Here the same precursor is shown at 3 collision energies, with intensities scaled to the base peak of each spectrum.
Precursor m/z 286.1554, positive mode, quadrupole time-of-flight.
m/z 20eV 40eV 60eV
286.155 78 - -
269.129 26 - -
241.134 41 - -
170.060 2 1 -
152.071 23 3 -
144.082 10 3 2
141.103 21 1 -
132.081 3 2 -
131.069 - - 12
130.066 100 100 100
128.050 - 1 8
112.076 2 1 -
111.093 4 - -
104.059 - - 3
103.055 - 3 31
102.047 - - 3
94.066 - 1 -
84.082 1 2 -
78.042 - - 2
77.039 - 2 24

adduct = [M+H]+
formula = C16H19N3O2
smiles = C(N)(=O)C1CCCN(C(=O)Cn2ccc3ccccc32)C1
